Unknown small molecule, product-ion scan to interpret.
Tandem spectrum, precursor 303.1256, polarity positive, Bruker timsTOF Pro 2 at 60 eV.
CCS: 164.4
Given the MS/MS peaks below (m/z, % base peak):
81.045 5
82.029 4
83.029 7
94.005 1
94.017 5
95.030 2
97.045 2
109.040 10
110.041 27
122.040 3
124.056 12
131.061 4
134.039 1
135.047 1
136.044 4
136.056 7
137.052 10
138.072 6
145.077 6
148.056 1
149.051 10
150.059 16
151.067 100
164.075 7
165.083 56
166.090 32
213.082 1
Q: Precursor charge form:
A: [M+H]+
Q: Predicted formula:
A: C15H15FN4O2
Q: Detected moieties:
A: amide; methoxy; aniline nitrogen; benzene ring; aryl fluoride
Q: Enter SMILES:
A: COc1ccc(C(=O)N2CCN(C)c3ccc(F)cc32)nn1
